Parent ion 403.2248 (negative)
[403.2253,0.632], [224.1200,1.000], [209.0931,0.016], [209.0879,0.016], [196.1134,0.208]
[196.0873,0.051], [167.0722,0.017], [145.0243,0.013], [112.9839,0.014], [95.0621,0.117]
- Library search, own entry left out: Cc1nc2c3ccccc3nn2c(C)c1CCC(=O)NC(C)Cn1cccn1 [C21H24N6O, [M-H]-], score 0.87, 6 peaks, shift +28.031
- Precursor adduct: [M-H]-
- Exact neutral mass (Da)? 404.2325
- Formula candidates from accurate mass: C23H28N6O (-0.9 ppm), C13H34F2N8S2 (+1.2 ppm), C22H41ClS2 (-4.3 ppm), C22H35ClF2O2 (+6.7 ppm), C24H34FO2P (+10.0 ppm); 68 CHNOPSFCl formulas within 10 ppm
- Identify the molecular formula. C23H28N6O
- SMILES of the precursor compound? Cc1cc(C)n(CCCNC(=O)CCc2c(C)nc3c4ccccc4nn3c2C)n1
- Instrument: Bruker timsTOF Pro 2
- Which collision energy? stepped 20/40/60 eV
- CCS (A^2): 195.4
